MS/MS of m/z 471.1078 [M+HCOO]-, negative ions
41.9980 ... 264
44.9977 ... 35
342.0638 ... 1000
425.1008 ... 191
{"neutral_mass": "426.1095", "formula": "C21H19ClN4O4", "precursor_ion": "C22H20ClN4O6-", "diagnostic_ions": "41.9980 = cyanate", "groups": "amide; methoxy; urea; benzene ring; pyridine; aryl chloride", "name": "Lenvatinib", "smiles": "COc1cc2nccc(Oc3ccc(NC(=O)NC4CC4)c(Cl)c3)c2cc1C(N)=O", "instrument": "Orbitrap ID-X", "collision_energy": "stepped or merged NCE 15/20/60"}
